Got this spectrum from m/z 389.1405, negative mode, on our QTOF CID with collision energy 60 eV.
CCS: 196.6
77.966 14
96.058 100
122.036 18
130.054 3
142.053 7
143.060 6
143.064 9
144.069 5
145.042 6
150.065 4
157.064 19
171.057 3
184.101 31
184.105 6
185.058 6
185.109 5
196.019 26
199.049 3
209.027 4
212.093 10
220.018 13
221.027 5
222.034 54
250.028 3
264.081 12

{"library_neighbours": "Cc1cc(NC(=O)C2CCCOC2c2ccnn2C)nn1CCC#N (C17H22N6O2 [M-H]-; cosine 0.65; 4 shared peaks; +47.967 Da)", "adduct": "[M-H]-", "neutral_mass": "390.1474", "candidate_formulas": "C17H22N6O3S (+0.9 ppm), C13H27FN2O8S (+1.4 ppm), C21H24ClFN2O2 (-8.3 ppm); 131 CHNOPSFCl formulas within 10 ppm", "formula": "C17H22N6O3S", "precursor_ion": "C17H21N6O3S-", "fragments": "222.034 C9H8N3O2S-; 220.018 C9H6N3O2S-; 122.036 C5H4N3O-; 96.058 C4H6N3-; 77.966 NO2S-", "groups": "amide, sulfonamide, benzene ring, imidazole, pyrazole", "smiles": "CCCn1c(CCC(=O)Nc2cc(C)n[nH]2)nc2cc(S(N)(=O)=O)ccc21"}
